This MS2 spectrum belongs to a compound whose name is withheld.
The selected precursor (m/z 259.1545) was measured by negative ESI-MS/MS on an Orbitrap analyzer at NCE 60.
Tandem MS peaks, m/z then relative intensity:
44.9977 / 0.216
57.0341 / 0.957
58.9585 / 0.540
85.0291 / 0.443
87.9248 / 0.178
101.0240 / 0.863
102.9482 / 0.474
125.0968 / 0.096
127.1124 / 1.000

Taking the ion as [M-H]-, the neutral mass is 259.1545 + 1.0073 = 260.1618 Da.
4 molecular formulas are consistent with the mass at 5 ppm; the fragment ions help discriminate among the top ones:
C7H17FN10 -1.5 ppm, 0%
C13H24O5 -2.3 ppm, 75%
C9H20F4N4 -2.4 ppm, 0%
C14H25FOS +2.9 ppm, 43%
Peak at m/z 101.0240: consistent with C4H5O3- from C13H24O5, impossible for C14H25FOS.
Chosen: C13H24O5. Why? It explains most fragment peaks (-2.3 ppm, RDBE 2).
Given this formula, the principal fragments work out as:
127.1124 C8H15O-, loss of C5H8O4
125.0968 C8H13O-, loss of C5H10O4
101.0240 C4H5O3-, loss of C9H18O2
85.0291 C4H5O2-, loss of C9H18O3
57.0341 C3H5O-, loss of C10H18O4
44.9977 CHO2-, loss of C12H22O3
Fragments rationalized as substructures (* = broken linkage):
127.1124 *OCCCCCCCC
101.0240 *C(O)CCC(=O)O
It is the C13H24O5 compound drawn as CCCCCCCCOC(=O)C(O)CCC(=O)O.
